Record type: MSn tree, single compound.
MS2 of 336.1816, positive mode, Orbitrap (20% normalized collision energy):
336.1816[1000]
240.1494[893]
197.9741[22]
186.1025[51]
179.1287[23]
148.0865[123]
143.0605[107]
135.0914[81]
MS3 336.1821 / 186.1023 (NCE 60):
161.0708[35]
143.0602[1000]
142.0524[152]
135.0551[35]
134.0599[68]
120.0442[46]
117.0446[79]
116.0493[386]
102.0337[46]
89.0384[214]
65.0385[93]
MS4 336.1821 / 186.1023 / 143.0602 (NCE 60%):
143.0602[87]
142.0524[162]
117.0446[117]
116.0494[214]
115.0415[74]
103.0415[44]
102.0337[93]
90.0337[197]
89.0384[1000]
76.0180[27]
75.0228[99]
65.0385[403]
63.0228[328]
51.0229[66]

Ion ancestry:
C19H22N5O+, minus C8H10N2O gives C11H12N3+, minus C2H5N gives C9H7N2+
Adduct: [M+H]+
Formula: C19H21N5O
Smiles: c1cnc(OCC2CCCN(Cc3ccc4nccnc4c3)C2)cn1
